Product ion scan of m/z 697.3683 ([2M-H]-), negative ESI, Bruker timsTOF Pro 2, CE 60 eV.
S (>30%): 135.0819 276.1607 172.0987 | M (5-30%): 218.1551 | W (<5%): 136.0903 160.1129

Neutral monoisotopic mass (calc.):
349.1889
Best-fit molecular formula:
C19H27NO5
Groups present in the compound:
carboxylic acid, amide, benzene ring
Which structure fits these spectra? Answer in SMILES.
Cc1cc(C)c(OCC(=O)N(CCC(=O)O)C2CCOCC2)c(C)c1
State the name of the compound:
3-[N-(oxan-4-yl)-2-(2,4,6-trimethylphenoxy)acetamido]propanoic acid
